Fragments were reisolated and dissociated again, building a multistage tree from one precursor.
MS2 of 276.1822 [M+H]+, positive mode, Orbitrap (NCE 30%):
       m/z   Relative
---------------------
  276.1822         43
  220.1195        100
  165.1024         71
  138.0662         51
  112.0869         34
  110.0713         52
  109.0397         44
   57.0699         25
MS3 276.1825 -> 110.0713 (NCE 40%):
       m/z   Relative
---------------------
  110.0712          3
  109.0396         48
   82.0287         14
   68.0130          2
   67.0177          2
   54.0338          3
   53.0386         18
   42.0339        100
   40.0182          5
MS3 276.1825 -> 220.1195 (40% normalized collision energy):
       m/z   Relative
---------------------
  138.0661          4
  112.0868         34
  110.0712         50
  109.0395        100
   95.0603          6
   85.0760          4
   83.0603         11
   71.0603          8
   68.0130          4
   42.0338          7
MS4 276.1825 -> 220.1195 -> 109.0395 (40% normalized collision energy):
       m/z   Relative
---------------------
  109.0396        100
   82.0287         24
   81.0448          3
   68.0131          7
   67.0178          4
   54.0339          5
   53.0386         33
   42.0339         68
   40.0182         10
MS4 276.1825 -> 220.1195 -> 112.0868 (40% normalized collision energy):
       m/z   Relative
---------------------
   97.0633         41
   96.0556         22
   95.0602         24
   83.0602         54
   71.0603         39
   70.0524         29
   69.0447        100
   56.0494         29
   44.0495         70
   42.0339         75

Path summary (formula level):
C14H22N5O+ -(C9H14N2O)-> C5H8N3+
C14H22N5O+ -(C4H8)-> C10H14N5O+ -(C5H9N3)-> C5H5N2O+
C14H22N5O+ -(C4H8)-> C10H14N5O+ -(C5H4N2O)-> C5H10N3+
Formula: C14H21N5O
Smiles: Cc1c(C(=O)N(C)c2cnn(C)c2)cnn1CC(C)C
